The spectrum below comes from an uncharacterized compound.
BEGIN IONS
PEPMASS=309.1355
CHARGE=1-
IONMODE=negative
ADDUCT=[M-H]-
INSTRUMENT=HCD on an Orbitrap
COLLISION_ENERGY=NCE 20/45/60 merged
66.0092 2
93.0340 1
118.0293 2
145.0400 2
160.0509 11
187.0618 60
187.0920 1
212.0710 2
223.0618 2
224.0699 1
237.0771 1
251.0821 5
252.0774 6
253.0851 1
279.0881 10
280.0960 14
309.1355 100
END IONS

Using [M-H]-, the arithmetic 309.1355 + 1.0073 gives 310.1428 Da for M.
18 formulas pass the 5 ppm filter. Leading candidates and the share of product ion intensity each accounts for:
C17H18N4O2 -0.6 ppm, 99%
C14H22ClF3N2 +1.3 ppm, 88%
C9H22N6O4S +1.5 ppm, 97%
C12H21F3N4S -3.6 ppm, 91%
C14H19FN4O3 -4.3 ppm, 89%
Parsimony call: C17H18N4O2 (-0.6 ppm, RDBE 11) beats C9H22N6O4S, which covers the fragments equally but needs more heteroatom kinds.
Top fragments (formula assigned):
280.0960 C15H12N4O2-, loss of C2H5
279.0881 C15H11N4O2-, loss of C2H6
252.0774 C14H10N3O2-, loss of C3H7N
251.0821 C15H11N2O2-, loss of C2H6N2
187.0618 C9H7N4O-, loss of C8H10O
160.0509 C8H6N3O-, loss of C9H11NO
Fragment-to-structure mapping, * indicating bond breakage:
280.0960 *Oc1ccc(C2C3=C(CCCC3=O)Nc3ncnn32)cc1
279.0881 *Oc1ccc(C2C3=C(CCCC3=O)Nc3ncnn32)cc1
187.0618 *C1C2=C(CCCC2=O)Nc2ncnn21
The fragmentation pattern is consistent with CCOc1ccc(C2C3=C(CCCC3=O)Nc3ncnn32)cc1, formula C17H18N4O2.
